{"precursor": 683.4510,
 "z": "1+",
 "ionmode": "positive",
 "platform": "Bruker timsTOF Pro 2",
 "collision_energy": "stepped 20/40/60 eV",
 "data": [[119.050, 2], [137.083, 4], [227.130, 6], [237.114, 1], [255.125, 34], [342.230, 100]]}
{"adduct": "[2M+H]+", "formula": "C19H27N5O", "groups": "amide; tertiary amine; benzene ring; pyrrolidine", "name": "ethyl(propan-2-yl)({4-[3-(4H-1,2,4-triazol-3-yl)pyrrolidine-1-carbonyl]phenyl}methyl)amine", "smiles": "CCN(Cc1ccc(C(=O)N2CCC(c3nnc[nH]3)C2)cc1)C(C)C"}
